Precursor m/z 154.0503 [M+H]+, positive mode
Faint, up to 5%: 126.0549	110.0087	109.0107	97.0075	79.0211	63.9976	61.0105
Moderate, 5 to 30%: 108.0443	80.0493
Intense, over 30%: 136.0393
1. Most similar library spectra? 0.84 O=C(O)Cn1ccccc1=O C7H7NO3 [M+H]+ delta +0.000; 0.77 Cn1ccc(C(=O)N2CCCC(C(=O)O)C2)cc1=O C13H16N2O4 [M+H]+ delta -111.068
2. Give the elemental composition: C7H7NO3
3. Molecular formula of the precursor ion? C7H8NO3+
4. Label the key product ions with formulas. 136.0393 C7H6NO2+; 126.0549 C6H8NO2+; 108.0443 C6H6NO+; 80.0493 C5H6N+
5. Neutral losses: H2O (water) to 136.0393; CO (carbon monoxide) to 126.0549; CH2O2 (formic acid (or H2O + CO)) to 108.0443
6. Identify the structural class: Benzene and substituted derivatives / Benzoic acids and derivatives
7. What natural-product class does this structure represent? Amino acids and Peptides / Small peptides / Aminoacids
8. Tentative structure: Nc1c(O)cccc1C(=O)O
9. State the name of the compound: 2-Amino-3-hydroxybenzoic acid
10. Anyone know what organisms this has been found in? Homo sapiens, Streptomyces chartreusis, among others
11. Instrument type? Orbitrap ID-X
12. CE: NCE 30%
